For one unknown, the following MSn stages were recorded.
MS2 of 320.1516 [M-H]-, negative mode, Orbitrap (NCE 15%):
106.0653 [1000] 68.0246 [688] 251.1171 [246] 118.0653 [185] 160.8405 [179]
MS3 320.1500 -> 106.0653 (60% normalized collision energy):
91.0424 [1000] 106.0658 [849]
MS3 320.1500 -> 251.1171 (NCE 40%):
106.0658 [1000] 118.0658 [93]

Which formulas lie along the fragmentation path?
C18H18N5O- -(C11H10N4O)-> C7H8N-
Candidate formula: C18H19N5O. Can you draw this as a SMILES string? Cc1cccc(NC(=O)NC(Cn2nccn2)c2ccccc2)c1.
